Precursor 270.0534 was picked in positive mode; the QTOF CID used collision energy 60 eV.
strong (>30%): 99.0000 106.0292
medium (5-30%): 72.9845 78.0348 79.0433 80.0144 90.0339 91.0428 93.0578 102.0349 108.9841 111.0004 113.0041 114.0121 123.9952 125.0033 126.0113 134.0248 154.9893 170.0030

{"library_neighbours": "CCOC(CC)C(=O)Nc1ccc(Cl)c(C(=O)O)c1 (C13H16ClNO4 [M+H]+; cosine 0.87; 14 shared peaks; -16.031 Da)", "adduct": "[M+H]+", "neutral_mass": "269.0455", "formula": "C12H12ClNO4", "fragments": "134.0248 C7H4NO2+; 126.0113 C6H5ClN+; 123.9952 C6H3ClN+; 106.0292 C6H4NO+; 102.0349 C7H4N+; 90.0339 C6H4N+; 80.0144 C4H2NO+; 78.0348 C5H4N+", "smiles": "O=C(O)c1cc(NC(=O)C2CCOC2)ccc1Cl", "name": "2-chloro-5-(oxolane-3-amido)benzoic acid"}
